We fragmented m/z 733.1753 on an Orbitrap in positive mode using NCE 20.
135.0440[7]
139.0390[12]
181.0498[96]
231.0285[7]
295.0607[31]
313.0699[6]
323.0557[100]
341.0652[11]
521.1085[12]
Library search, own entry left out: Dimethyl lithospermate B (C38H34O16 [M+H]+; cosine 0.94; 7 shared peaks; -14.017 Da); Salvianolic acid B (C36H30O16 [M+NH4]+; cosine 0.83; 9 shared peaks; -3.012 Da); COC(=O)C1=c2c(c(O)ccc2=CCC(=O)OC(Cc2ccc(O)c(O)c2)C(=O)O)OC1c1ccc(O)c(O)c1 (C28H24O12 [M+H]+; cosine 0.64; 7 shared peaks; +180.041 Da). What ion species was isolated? [M+H]+. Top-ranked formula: C37H32O16. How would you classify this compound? Phenylpropanoids and polyketides / 2-arylbenzofuran flavonoids. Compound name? 9''-Methyl salvianolate B. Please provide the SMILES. O(C(=O)C=Cc1ccc(O)c2c1C(C(=O)OC(Cc1ccc(O)c(O)c1)C(=O)OC)C(c1ccc(O)c(O)c1)O2)C(Cc1ccc(O)c(O)c1)C(=O)O.
